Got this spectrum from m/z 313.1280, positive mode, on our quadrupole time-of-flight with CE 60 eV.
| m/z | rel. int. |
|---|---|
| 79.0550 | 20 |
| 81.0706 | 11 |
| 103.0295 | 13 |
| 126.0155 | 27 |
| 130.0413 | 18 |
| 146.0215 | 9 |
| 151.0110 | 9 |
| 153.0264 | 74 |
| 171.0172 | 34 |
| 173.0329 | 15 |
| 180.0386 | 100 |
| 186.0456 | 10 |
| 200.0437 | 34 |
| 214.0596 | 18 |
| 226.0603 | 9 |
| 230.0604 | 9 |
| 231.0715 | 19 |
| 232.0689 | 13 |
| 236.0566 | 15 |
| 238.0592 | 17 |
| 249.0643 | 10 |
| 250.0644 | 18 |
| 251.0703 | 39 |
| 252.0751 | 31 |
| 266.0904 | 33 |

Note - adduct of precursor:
[M+H]+
Q: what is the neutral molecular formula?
C14H15F3N4O
SMILES:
N#Cc1ccc(C(F)(F)F)nc1N1CCCC(CC(N)=O)C1
